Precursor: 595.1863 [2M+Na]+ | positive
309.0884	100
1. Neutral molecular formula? C12H18N2O4S
2. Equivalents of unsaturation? 5
3. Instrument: Bruker timsTOF Pro 2
4. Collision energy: 60 eV
5. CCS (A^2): 228.9
